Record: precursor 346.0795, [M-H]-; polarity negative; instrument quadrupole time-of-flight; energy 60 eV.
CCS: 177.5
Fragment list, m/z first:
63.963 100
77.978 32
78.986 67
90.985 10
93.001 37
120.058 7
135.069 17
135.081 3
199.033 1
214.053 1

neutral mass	347.0861
precursor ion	C14H20NO5S2-
fragments	93.001 C2H5O2S-, 78.986 CH3O2S-, 63.963 O2S-
formula	C14H21NO5S2
rdbe	5
groups	methoxy; sulfonamide; benzene ring
smiles	COc1cc(C)c(S(=O)(=O)NC2CCCS(=O)(=O)C2)c(C)c1
